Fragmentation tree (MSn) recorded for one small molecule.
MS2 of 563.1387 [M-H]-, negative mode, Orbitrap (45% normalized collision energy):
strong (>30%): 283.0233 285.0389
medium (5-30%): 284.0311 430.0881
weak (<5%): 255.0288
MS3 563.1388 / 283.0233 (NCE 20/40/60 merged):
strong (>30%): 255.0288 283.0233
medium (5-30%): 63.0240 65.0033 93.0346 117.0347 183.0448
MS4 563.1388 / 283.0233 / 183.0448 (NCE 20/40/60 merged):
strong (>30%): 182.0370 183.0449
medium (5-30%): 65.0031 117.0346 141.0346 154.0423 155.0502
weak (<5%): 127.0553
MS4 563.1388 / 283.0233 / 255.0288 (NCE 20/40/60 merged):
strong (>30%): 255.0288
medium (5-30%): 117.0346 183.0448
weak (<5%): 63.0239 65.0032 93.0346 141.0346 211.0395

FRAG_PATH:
C26H27O14-, minus C11H20O8 gives C15H7O6-, minus CO gives C14H7O5-
1. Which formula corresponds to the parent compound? C26H28O14
2. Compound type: Flavonoids / Flavonoid glycosides
3. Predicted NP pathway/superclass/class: Shikimates and Phenylpropanoids > Flavonoids > Flavonols
4. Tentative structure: CC1OC(Oc2cc(O)c3c(=O)c(OC4OCC(O)C(O)C4O)c(-c4ccc(O)cc4)oc3c2)C(O)C(O)C1O
5. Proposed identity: Kaenpferol 3-xyloside 7-rhamnoside
